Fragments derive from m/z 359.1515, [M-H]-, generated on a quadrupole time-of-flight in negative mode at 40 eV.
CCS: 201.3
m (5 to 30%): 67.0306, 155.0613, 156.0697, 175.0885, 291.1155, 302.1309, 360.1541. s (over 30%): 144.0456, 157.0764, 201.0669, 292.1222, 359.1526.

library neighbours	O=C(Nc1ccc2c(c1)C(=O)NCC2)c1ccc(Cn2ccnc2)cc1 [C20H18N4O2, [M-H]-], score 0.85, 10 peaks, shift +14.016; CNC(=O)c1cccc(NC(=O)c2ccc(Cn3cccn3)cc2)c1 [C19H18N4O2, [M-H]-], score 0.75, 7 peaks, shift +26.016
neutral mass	360.1586
formula	C21H20N4O2
precursor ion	C21H19N4O2-
fragments	302.1309 C19H16N3O-, 292.1222 C18H16N2O2-, 201.0669 C11H9N2O2-, 157.0764 C10H9N2-, 144.0456 C9H6NO-
smiles	CN1CCc2ccc(NC(=O)c3ccc(Cn4ccnc4)cc3)cc2C1=O
name	4-[(1H-imidazol-1-yl)methyl]-N-(2-methyl-1-oxo-1,2,3,4-tetrahydroisoquinolin-7-yl)benzamide
